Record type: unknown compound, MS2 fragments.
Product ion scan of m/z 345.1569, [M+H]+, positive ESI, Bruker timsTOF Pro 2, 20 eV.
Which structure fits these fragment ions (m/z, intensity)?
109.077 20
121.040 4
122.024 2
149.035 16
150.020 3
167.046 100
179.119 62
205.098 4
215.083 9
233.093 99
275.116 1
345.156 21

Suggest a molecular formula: C17H20N4O4
Structure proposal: CC(C)c1nc(C2(NC(=O)c3cccc(C(=O)O)n3)CCCC2)no1
